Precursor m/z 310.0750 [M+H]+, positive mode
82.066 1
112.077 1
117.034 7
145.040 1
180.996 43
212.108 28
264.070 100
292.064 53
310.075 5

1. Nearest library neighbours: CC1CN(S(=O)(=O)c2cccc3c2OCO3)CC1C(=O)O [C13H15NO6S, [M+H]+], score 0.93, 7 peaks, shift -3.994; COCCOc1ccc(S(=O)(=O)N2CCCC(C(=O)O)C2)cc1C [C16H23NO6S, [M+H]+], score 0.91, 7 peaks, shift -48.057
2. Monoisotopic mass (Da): 309.0671
3. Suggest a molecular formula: C14H15NO5S
4. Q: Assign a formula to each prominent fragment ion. 292.064 C14H14NO4S+, 264.070 C13H14NO3S+, 180.996 C8H5O3S+, 117.034 C8H5O+
5. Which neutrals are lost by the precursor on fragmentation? H2O (water) to 292.064, CH2O2 (formic acid (or H2O + CO)) to 264.070
6. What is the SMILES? CC1CN(S(=O)(=O)c2cccc3ccoc23)CC1C(=O)O
7. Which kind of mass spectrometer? Bruker timsTOF Pro 2
8. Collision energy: 20 eV
9. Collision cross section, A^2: 161.2
